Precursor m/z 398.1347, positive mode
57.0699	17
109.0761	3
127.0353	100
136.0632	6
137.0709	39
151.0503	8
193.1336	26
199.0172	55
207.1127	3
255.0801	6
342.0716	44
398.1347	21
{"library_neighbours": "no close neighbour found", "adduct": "[M+H]+", "neutral_mass": "397.1272", "candidate_formulas": "C18H21F2N3O3S (+0.6 ppm), C15H20ClN7O4 (+2.3 ppm), C10H25FN3O10P (+3.2 ppm), C18H24NO7P (-4.1 ppm); 69 CHNOPSFCl formulas within 5 ppm", "formula": "C18H21F2N3O3S", "fragments": "342.0716 C14H14F2N3O3S+, 255.0801 C11H15N2O3S+, 199.0172 C7H7N2O3S+, 193.1336 C11H17N2O+, 137.0709 C7H9N2O+, 136.0632 C7H8N2O+, 127.0353 C7H5F2+, 57.0699 C4H9+", "diagnostic_ions": "57.0699 = butyl cation", "groups": "lactam, sulfonamide, benzene ring, aryl fluoride", "smiles": "CC(C)CN1CCn2cc(S(=O)(=O)NCc3ccc(F)cc3F)cc2C1=O", "instrument": "Orbitrap ID-X", "collision_energy": "NCE 45%"}
